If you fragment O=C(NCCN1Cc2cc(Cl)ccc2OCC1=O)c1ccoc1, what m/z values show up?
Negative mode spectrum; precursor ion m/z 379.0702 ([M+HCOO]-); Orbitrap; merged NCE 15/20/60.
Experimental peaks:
41.998 (5)
44.998 (100)
110.024 (8)
151.051 (3)
154.006 (2)
168.021 (5)
180.022 (5)
291.054 (58)
333.064 (10)
379.069 (3)
